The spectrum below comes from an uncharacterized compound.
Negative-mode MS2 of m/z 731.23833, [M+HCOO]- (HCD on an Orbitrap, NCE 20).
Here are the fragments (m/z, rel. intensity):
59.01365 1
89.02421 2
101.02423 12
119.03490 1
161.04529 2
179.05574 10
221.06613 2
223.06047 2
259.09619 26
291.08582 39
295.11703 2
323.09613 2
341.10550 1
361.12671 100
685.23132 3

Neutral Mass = 686.2422
Precursor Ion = C32H43O19-
Fragments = 361.12671 C19H21O7-, 291.08582 C15H15O6-, 259.09619 C15H15O4-
Formula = C31H42O17
Rdbe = 11
Class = Prenol lipids / Terpene glycosides
Np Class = Terpenoids / Monoterpenoids
Groups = ester; phenol; alcohol; methoxy; glycoside; benzene ring
Smiles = CC=C1C(OC2OC(COC3OC(CO)C(O)C(O)C3O)C(O)C(O)C2O)OC=C(C(=O)OC)C1CC(=O)OCCc1ccc(O)cc1
Name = Excelside b
Main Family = Oleaceae
